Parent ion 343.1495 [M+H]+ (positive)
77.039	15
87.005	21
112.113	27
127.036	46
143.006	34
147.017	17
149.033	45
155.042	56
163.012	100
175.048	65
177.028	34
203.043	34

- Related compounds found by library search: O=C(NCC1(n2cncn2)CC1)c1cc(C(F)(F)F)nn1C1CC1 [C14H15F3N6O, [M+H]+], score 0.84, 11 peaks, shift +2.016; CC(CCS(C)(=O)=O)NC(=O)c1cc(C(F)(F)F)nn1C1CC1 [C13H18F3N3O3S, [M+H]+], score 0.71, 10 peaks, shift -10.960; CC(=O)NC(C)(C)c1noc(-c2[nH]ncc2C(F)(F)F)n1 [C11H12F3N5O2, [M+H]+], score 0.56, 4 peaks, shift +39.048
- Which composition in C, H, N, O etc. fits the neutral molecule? C14H17F3N6O
- Top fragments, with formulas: 175.048 C7H6F3N2+; 163.012 C5H2F3N2O+; 149.033 C5H4F3N2+
- Enter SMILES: CC(NC(=O)c1cc(C(F)(F)F)nn1C1CC1)C(C)n1cncn1
- Name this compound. 1-cyclopropyl-N-[3-(1H-1,2,4-triazol-1-yl)butan-2-yl]-3-(trifluoromethyl)-1H-pyrazole-5-carboxamide
- Which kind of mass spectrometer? Bruker timsTOF Pro 2
- Collision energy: 60 eV
- Collision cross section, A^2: 184.3
